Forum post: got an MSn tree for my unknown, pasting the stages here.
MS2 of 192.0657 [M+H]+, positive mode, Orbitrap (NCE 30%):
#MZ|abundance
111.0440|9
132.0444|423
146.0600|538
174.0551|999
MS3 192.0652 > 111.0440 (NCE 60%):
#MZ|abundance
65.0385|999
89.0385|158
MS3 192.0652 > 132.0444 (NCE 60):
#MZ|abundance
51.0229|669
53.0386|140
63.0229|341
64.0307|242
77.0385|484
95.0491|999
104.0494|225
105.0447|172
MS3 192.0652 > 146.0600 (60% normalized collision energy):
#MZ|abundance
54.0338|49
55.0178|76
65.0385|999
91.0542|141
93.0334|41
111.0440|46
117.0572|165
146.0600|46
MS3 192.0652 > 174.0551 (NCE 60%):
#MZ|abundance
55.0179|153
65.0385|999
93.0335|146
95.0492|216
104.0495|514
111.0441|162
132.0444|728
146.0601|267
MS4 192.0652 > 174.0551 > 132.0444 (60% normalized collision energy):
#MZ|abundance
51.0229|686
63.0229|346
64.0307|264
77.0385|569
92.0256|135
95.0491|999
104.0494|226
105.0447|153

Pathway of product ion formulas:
C10H10NO3+ -(C2H4O2)-> C8H6NO+
C10H10NO3+ -(CH2O2)-> C9H8NO+
C10H10NO3+ -(H2O)-> C10H8NO2+ -(C2H2O)-> C8H6NO+
From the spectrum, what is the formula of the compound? C10H9NO3
Structure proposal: O=C(O)CCc1nc2ccccc2o1
Q: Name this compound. 3-(1,3-benzoxazol-2-yl)propanoic acid
